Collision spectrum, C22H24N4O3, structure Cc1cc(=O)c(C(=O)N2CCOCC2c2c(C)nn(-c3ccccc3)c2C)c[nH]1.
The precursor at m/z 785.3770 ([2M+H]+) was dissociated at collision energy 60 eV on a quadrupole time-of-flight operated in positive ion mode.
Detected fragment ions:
**abundant, 30-100%** 179.0818
**less abundant, 5-30%** 136.0392, 215.1156, 258.1622, 393.1935
**low abundance, 0-5%** 180.0784
CCS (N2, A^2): 268.9
